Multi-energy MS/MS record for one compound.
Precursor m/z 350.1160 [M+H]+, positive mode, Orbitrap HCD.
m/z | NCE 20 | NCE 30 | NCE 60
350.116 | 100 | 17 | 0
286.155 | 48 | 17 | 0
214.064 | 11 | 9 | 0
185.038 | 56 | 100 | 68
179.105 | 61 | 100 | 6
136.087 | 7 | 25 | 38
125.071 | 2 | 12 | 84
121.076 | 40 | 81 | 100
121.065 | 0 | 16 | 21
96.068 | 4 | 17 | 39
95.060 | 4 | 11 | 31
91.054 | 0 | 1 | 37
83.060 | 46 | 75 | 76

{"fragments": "214.064 C8H12N3O2S+; 185.038 C7H9N2O2S+; 121.065 C8H9O+; 91.054 C7H7+; 83.060 C4H7N2+", "formula": "C16H19N3O4S", "smiles": "Cc1ccccc1OCC(=O)N1CC(S(=O)(=O)c2nccn2C)C1"}
